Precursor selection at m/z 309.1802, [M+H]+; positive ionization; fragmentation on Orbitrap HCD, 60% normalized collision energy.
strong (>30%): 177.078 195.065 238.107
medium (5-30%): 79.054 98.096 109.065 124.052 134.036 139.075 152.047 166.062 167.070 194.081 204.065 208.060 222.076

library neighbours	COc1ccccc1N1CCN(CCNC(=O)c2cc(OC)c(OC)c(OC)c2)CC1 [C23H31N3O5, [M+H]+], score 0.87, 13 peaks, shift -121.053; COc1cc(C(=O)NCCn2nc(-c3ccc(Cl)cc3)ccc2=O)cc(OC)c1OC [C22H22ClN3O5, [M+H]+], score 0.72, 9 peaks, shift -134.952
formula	C16H24N2O4
smiles	COc1cc(C(=O)NCCN2CCCC2)cc(OC)c1OC
